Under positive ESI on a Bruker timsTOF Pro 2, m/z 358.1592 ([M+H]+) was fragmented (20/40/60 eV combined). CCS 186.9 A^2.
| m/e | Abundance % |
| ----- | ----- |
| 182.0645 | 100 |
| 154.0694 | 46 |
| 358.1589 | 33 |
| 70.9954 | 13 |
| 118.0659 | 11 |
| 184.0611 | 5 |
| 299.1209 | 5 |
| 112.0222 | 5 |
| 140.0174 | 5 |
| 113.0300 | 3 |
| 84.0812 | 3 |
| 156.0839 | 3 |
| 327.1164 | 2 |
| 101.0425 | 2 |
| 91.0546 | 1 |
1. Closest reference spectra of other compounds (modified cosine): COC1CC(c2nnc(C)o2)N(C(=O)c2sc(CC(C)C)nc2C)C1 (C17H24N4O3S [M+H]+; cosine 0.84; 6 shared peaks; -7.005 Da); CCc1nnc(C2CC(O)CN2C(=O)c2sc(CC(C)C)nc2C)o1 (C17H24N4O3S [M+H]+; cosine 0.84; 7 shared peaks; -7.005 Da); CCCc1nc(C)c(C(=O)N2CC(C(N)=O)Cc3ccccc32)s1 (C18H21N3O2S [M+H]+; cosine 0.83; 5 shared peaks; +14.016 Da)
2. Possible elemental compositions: C10H24ClN7O5 (-2.3 ppm), C19H23N3O2S (+2.3 ppm), C18H28ClNO2S (-2.8 ppm), C16H24F5NS (-8.5 ppm), C14H28ClNO7 (-9.8 ppm); 66 CHNOPSFCl formulas within 10 ppm
3. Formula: C19H23N3O2S
4. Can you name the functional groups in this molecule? amide; benzene ring; thiazole
5. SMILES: CNC(=O)C1Cc2ccccc2N1C(=O)c1sc(CC(C)C)nc1C
